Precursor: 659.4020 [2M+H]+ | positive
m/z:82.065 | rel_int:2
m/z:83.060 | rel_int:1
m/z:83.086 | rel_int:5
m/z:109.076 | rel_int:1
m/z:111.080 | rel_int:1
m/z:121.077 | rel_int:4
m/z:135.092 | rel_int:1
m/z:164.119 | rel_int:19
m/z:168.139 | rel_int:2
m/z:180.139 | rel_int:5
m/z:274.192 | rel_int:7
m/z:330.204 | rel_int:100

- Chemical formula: C16H23N7O
- Give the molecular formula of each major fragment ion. 330.204 C16H24N7O+; 180.139 C11H18NO+; 121.077 C7H9N2+; 83.086 C6H11+
- Identified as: 2-cyclopentyl-1-(4-{[1,2,3,4]tetrazolo[1,5-b]pyridazin-6-yl}-1,4-diazepan-1-yl)ethan-1-one
- Give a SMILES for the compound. O=C(CC1CCCC1)N1CCCN(c2ccc3nnnn3n2)CC1
- Instrument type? Bruker timsTOF Pro 2
- Energy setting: 20/40/60 eV combined
- CCS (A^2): 241.1
